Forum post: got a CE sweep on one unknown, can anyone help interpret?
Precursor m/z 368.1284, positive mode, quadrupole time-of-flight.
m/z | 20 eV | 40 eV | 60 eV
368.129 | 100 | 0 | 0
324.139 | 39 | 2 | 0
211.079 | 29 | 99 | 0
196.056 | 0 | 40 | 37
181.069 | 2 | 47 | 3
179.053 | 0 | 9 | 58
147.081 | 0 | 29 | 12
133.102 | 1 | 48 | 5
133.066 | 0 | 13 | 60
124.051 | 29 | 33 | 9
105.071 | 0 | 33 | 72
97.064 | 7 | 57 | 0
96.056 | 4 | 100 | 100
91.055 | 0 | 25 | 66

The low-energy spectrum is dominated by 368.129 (C16H22N3O5S+), the high-energy spectrum by 96.056 (C4H6N3+).
1. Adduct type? [M+H]+
2. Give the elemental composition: C16H21N3O5S
3. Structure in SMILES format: COc1ccc(C(C)(C)C)cc1S(=O)(=O)Nc1cnn(C)c1C(=O)O
4. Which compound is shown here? 4-(5-tert-butyl-2-methoxybenzenesulfonamido)-1-methyl-1H-pyrazole-5-carboxylic acid
